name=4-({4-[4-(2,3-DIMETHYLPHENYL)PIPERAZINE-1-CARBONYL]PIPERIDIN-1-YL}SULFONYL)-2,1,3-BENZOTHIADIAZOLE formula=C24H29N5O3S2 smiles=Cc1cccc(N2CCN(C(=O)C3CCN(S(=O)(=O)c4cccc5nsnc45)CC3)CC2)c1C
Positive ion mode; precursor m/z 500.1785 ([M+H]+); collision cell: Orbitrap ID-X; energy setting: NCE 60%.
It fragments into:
peak_mz: 67.0542 68.0494 70.0651 82.0651 83.0729 98.0600 110.0601 111.0678 133.0886 134.0964 135.0012 146.0964 148.1121 153.0117 189.1386 191.1543 198.9635 216.1383 216.9738 227.9897
rel_int: 24 8 7 29 27 27 8 11 10 4 21 5 41 5 7 70 3 3 100 74
assignment: [C5H7+] [C4H6N+] [C4H8N+] [C5H8N+] [C5H9N+] [C5H8NO+] [C6H8NO+] [C6H9NO+] [C9H11N+] [C9H12N+] [C6H3N2S+] [C10H12N+] [C10H14N+] - [C12H17N2+] [C12H19N2+] [C6H3N2O2S2+] [C14H18NO+] - [C7H6N3O2S2+]
